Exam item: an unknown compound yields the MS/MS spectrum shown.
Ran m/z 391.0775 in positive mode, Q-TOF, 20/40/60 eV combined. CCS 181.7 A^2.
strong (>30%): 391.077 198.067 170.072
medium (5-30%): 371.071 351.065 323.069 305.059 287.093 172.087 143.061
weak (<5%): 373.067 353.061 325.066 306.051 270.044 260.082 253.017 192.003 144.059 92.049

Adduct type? [M+H]+. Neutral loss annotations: FH (hydrogen fluoride) to 371.071. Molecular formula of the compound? C18H13ClF2N4O2. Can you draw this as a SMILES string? O=C(Nc1ccc(Cl)c(OC(F)F)c1)c1cccc(Nc2ncccn2)c1.
